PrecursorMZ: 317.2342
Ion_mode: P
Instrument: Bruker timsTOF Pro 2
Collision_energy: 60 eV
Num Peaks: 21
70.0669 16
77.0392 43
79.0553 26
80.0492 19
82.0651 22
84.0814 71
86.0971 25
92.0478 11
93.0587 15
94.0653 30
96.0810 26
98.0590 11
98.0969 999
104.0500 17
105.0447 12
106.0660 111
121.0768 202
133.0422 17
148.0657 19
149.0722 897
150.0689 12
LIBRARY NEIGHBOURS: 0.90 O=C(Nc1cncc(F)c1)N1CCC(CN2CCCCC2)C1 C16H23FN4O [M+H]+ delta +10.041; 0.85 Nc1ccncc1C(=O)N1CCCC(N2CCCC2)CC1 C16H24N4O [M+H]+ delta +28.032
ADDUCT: [M+H]+
NEUTRAL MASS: 316.2263
FORMULA: C18H28N4O
PRECURSOR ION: C18H29N4O+
FRAGMENTS: 149.0722 C8H9N2O+, 121.0768 C7H9N2+, 98.0969 C6H12N+
GROUPS: tertiary amine; urea; pyridine; piperidine; pyrrolidine
NAME: N-(2,6-dimethylpyridin-3-yl)-3-[(piperidin-1-yl)methyl]pyrrolidine-1-carboxamide
SMILES: Cc1ccc(NC(=O)N2CCC(CN3CCCCC3)C2)c(C)n1
